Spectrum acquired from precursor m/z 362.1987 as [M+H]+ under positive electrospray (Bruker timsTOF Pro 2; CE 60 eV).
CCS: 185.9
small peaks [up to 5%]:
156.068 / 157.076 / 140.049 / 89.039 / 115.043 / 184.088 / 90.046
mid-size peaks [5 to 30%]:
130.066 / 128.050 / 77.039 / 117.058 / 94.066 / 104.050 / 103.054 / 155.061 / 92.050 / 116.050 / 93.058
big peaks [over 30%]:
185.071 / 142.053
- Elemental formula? C21H23N5O
- In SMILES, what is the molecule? Cc1cn(-c2ccccc2)nc1C(=O)N1CCN(Cc2cccnc2)CC1
